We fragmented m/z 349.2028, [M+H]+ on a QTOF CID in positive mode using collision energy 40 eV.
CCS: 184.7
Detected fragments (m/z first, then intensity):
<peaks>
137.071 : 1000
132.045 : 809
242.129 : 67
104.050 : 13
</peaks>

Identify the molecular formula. C21H24N4O
Report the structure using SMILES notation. c1cccc(N(C)Cc2ccccc2NC(=O)c2c(C)nn(C)c2C)c1
